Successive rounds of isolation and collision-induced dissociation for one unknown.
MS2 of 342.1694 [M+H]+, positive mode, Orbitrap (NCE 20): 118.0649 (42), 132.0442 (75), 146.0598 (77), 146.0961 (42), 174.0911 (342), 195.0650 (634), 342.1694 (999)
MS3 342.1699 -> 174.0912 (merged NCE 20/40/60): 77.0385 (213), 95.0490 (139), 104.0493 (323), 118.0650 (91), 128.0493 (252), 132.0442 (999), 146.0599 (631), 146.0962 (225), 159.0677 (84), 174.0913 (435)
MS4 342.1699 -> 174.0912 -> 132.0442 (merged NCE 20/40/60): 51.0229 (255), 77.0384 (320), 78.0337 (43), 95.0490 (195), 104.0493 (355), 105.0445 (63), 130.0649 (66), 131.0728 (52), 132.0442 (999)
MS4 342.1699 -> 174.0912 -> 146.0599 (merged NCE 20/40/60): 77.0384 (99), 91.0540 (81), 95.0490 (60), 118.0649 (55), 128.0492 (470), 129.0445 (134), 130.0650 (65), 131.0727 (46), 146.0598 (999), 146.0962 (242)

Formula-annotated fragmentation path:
C20H24NO4+ -(C9H12O3)-> C11H12NO+ -(C3H6)-> C8H6NO+
C20H24NO4+ -(C9H12O3)-> C11H12NO+ -(C2H4)-> C9H8NO+
Formula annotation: C20H23NO4. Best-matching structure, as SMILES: COc1cc(C(=O)N2c3ccccc3CCC2C)cc(OC)c1OC.
